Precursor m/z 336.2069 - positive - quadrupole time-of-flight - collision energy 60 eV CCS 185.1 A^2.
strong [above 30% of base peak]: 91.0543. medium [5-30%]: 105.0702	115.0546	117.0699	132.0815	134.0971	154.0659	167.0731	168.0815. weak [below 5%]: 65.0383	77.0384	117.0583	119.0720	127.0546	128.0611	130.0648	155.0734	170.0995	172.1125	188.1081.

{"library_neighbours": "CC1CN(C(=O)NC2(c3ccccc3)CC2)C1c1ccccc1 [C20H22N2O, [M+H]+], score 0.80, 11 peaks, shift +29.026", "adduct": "[M+H]+", "formula": "C21H25N3O", "fragments": "134.0971 C9H12N+; 105.0702 C8H9+; 91.0543 C7H7+", "diagnostic_ions": "91.0543 = benzyl/tropylium", "smiles": "NC1CN(Cc2ccccc2)CC1C(=O)N1CCc2ccccc2C1"}
